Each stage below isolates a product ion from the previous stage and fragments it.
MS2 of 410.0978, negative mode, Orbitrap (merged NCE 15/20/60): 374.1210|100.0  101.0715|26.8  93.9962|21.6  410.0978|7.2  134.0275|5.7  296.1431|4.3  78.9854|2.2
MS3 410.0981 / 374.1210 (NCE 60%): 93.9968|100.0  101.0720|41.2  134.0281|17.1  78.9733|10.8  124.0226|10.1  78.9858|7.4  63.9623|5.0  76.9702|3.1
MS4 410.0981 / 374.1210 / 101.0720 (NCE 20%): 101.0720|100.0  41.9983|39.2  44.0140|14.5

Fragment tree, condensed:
C15H25ClN3O4S2-, minus ClH gives C15H24N3O4S2-, minus C11H15NO3S2 gives C4H9N2O-
So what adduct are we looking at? [M+Cl]-. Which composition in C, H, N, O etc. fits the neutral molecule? C15H25N3O4S2. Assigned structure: CC(C)(NS(C)(=O)=O)C(=O)NCC(c1cccs1)N1CCOCC1.
